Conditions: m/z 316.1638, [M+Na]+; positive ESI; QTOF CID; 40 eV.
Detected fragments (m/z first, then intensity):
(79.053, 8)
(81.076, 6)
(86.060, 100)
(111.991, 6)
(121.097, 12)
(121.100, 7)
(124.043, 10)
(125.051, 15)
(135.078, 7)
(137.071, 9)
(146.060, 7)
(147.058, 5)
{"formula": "C15H23N3O3", "fragments": "135.078 C7H12NaO+; 86.060 C4H8NO+", "smiles": "O=C(CCC1CCCCC1)N1CCOCC1c1ncon1"}
